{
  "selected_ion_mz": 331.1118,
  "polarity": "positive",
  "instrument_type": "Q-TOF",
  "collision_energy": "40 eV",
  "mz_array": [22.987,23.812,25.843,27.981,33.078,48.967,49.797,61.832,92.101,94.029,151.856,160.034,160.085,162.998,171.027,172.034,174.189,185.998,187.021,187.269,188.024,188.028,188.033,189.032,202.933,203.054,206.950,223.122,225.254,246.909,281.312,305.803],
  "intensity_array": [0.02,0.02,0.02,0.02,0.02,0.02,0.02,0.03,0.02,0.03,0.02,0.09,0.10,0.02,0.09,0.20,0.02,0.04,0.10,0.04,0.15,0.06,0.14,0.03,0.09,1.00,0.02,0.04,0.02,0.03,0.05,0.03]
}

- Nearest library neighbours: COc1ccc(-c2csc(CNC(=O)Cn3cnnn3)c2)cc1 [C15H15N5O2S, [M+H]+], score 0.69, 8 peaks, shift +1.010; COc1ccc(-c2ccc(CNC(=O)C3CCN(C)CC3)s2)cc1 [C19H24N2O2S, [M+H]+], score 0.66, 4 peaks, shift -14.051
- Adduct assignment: [M+H]+
- Which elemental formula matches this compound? C17H18N2O3S
- Neutral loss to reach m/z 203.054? C5H8N2O2
- Write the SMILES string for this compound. COc1ccc(-c2ccc(CNC(=O)C3CCC(=O)N3)s2)cc1
- Name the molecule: (2R)-N-{[5-(4-methoxyphenyl)thiophen-2-yl]methyl}-5-oxopyrrolidine-2-carboxamide
